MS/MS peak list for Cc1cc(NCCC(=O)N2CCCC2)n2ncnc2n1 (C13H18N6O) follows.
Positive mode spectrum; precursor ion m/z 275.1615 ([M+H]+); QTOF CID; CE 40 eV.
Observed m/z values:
mz	Rel. Int.
98.0607	26.7
98.0973	3.1
126.0921	35.5
150.0778	4.6
162.0781	100.0
176.0575	2.6
CCS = 166.5
